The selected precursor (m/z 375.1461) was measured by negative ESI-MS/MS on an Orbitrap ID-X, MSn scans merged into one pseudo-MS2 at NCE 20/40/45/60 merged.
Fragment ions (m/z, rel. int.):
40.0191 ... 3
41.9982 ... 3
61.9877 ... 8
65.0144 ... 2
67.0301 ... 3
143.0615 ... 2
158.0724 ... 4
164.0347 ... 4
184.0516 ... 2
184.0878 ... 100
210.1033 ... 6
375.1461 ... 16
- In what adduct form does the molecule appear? [M-H]-
- Mass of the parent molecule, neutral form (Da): 376.1535
- Formula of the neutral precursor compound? C21H20N4O3
- Precursor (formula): C21H19N4O3-
- Annotate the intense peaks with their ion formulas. 210.1033 C13H12N3-; 184.0878 C11H10N3-; 158.0724 C9H8N3-
- How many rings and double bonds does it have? 14
- What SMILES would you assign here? O=C(c1ccc2c(c1)OCO2)N1CCN(c2cc(-c3ccccc3)[nH]n2)CC1
